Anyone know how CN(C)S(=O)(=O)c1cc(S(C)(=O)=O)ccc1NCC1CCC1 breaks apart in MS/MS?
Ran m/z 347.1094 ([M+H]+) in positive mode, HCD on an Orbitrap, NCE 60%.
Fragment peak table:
44.0493	375	C2H6N+
46.0650	999	C2H8N+
55.0540	234	C4H7+
69.0695	234	C5H9+
91.0413	473
95.0362	694
96.0440	184
97.0103	183
123.0311	335
124.0389	246
170.0268	536	C7H8NO2S+
186.0218	283
